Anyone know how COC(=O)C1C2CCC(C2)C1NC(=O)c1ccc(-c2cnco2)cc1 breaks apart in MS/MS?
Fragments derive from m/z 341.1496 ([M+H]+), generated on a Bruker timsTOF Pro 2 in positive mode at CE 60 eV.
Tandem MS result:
strong (>30%): 89.0386 116.0499 172.0400
medium (5-30%): 65.0387 93.0335 117.0338 121.0651 144.0448
weak (<5%): 77.0387 91.0544 93.0700
